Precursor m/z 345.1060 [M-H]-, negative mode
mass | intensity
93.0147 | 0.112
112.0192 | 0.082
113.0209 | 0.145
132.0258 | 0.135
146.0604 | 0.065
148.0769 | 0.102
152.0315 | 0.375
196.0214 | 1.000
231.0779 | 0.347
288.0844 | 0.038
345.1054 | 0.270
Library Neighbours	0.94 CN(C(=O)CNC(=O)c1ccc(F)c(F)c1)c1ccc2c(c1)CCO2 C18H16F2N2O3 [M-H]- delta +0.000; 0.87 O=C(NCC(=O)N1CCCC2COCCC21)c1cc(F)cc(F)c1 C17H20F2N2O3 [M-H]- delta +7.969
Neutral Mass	346.1129
Candidate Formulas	C18H16F2N2O3 (+1.1 ppm), C15H23ClF4S (-3.6 ppm), C11H13F3N8O2 (+5.5 ppm), C17H18N2O6 (-9.3 ppm); 87 CHNOPSFCl formulas within 10 ppm
Formula	C18H16F2N2O3
Rdbe	11
Smiles	CN(C(=O)CNC(=O)c1cc(F)cc(F)c1)c1ccc2c(c1)CCO2
Instrument	Bruker timsTOF Pro 2
Collision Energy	stepped 20/40/60 eV
Ccs	174.4
